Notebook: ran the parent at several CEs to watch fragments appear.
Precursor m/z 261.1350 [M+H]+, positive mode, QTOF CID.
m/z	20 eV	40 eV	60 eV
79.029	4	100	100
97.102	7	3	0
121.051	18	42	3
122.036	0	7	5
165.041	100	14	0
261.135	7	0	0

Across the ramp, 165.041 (C6H5N4O2+) is the base peak at the low end and 79.029 (C4H3N2+) at the high end.
fragments: 165.041 C6H5N4O2+, 121.051 C5H5N4+, 79.029 C4H3N2+
formula: C13H16N4O2
smiles: O=c1onc(-c2ncccn2)n1CC1CCCCC1
